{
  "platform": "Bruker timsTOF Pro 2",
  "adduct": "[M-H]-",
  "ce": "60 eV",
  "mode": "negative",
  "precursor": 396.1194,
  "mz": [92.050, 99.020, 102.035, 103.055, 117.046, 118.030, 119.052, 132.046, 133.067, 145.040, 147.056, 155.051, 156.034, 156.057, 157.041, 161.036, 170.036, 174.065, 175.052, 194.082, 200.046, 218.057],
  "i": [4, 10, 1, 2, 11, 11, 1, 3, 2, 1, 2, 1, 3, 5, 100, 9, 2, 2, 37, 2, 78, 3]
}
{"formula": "C20H19N3O6", "precursor_ion": "C20H18N3O6-", "fragments": "200.046 C10H6N3O2-, 175.052 C9H7N2O2-, 161.036 C8H5N2O2-, 157.041 C9H5N2O-, 156.034 C9H4N2O-, 132.046 C8H6NO-, 117.046 C7H5N2-", "smiles": "COc1cccc(C(CC(=O)O)NC(=O)Cn2c(=O)[nH]c3ccccc3c2=O)c1"}
